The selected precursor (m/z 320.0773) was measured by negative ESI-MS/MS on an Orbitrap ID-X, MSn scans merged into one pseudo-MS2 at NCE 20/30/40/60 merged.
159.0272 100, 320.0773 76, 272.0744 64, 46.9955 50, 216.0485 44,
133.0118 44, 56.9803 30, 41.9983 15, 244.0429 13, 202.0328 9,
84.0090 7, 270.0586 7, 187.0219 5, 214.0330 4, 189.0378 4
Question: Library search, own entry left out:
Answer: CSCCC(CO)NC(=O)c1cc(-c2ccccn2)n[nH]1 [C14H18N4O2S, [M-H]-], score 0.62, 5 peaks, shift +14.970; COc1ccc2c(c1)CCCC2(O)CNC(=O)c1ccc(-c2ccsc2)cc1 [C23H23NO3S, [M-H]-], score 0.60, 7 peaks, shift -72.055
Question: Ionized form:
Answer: [M-H]-
Question: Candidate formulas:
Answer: C14H10F3N5O (+2.6 ppm), C7H18F2N5O3PS (+3.0 ppm), C16H19NO2S2 (-3.6 ppm), C12H16FNO8 (-4.4 ppm); 32 CHNOPSFCl formulas within 5 ppm
Question: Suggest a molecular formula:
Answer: C16H19NO2S2
Question: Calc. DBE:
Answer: 8
Question: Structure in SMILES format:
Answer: CSCCC(O)CNC(=O)c1ccc(-c2ccsc2)cc1
Question: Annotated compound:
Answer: N-[2-hydroxy-4-(methylsulfanyl)butyl]-4-(thiophen-3-yl)benzamide
